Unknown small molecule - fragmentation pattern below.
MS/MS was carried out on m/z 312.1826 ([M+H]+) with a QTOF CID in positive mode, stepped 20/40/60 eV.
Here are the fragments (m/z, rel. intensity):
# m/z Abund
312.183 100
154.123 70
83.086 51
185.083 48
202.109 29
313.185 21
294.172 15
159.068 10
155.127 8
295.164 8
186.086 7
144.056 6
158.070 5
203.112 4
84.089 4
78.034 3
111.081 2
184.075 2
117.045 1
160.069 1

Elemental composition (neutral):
C17H21N5O
Structure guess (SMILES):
C1CCC(C(=O)NCCNc2nc3ccccn3c2C#N)CC1
